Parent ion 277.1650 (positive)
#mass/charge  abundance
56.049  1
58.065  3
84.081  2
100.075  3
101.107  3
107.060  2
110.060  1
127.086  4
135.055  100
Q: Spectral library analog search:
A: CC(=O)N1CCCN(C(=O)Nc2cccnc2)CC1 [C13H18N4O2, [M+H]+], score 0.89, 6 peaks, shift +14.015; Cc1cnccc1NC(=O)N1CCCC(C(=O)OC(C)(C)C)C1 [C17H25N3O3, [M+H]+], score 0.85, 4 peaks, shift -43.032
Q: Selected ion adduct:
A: [M+H]+
Q: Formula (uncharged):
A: C14H20N4O2
Q: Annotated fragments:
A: 135.055 C7H7N2O+, 127.086 C6H11N2O+, 100.075 C5H10NO+
Q: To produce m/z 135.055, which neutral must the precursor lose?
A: C7H14N2O
Q: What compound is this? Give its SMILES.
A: C1CN(C(C)=O)CCCN1C(=O)Nc1ccncc1C
Q: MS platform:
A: Orbitrap ID-X
Q: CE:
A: 60% (normalized)
